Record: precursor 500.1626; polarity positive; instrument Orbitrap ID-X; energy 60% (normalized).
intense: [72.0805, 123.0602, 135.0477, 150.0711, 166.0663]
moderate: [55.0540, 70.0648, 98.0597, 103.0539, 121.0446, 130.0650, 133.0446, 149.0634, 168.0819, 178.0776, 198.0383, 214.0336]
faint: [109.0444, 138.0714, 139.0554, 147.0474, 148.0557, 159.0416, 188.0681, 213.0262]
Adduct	[M+H]+
Neutral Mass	499.1553
Precursor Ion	C23H26F4N3O3S+
Fragments	150.0711 C9H9FN+, 133.0446 C9H6F+, 123.0602 C8H8F+, 98.0597 C5H8NO+, 72.0805 C4H10N+
Formula	C23H25F4N3O3S
Class	Organic acids and derivatives > Carboxylic acids and derivatives > Amino acids, peptides, and analogues
Smiles	c1c(CC(NS(=O)(=O)c2cc(F)c3c(c2)CCNC3)C(=O)N2CCCC2)cccc1C(F)(F)F
Name	PFI-2
